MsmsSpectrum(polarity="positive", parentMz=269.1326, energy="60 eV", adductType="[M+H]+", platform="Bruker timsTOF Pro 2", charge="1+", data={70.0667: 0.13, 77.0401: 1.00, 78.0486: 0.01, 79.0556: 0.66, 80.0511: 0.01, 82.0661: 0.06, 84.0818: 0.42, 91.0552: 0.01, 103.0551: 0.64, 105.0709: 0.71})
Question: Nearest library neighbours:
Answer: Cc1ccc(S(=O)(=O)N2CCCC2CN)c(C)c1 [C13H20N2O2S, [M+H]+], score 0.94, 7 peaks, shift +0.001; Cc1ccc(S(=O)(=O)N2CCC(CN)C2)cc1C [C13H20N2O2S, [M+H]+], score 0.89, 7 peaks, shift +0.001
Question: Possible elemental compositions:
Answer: C13H20N2O2S (+2.9 ppm), C11H25O3PS (-3.3 ppm), C18H17FO (-3.8 ppm), C12H22ClFO3 (+4.4 ppm), C15H18F2O2 (-8.1 ppm); 19 CHNOPSFCl formulas within 10 ppm
Question: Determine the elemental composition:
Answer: C13H20N2O2S
Question: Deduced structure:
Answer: Cc1ccc(C)c(S(=O)(=O)NCC2CCCN2)c1
